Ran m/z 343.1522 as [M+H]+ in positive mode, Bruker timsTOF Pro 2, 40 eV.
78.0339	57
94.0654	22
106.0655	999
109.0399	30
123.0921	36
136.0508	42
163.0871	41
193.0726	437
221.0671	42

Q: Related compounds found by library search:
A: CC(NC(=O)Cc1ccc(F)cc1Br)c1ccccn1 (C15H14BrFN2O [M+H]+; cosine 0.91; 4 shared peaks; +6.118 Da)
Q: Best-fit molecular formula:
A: C16H18N6O3
Q: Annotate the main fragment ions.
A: 221.0671 C9H9N4O3+; 193.0726 C8H9N4O2+; 163.0871 C9H11N2O+; 123.0921 C7H11N2+; 106.0655 C7H8N+; 78.0339 C5H4N+
Q: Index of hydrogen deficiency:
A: 11
Q: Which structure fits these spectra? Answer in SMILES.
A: Cn1c(=O)c2c(ncn2CC(=O)NCCc2ccccn2)n(C)c1=O
